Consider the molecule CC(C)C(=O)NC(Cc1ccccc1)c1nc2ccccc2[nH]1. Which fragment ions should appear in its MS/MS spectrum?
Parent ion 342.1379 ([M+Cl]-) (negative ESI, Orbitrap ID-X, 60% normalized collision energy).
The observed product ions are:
>30%: 219.0916
5-30%: 144.0559 86.0605
<5%: 41.9980 236.1182 117.0450 214.0977
